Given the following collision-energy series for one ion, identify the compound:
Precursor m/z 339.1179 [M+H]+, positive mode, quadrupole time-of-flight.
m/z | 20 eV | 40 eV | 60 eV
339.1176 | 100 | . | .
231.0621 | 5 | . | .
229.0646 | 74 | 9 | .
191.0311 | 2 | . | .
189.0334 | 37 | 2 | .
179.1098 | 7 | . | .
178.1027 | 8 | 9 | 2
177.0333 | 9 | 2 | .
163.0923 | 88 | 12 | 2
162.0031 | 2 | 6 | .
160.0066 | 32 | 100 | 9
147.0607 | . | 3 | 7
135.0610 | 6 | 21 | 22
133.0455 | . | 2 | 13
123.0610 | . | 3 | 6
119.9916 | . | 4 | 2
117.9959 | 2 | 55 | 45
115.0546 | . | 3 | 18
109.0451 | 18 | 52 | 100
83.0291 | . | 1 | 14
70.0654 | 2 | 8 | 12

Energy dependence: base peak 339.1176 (C16H20FN2O3S+) at low CE -> 109.0451 (C7H6F+) at high CE.
FORMULA	C16H19FN2O3S
NAME	4-({2-[(3-fluorophenyl)methyl]pyrrolidin-1-yl}sulfonyl)-3,5-dimethyl-1,2-oxazole
SMILES	Cc1noc(C)c1S(=O)(=O)N1CCCC1Cc1cccc(F)c1
